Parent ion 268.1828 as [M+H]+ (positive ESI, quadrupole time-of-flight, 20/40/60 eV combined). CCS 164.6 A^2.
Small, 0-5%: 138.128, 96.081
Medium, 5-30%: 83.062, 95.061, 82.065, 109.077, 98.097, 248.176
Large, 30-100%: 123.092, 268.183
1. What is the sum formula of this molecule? C14H22FN3O
2. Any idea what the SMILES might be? Cn1cc(C(C)(C)C(=O)N2CCCC(C)(F)C2)cn1
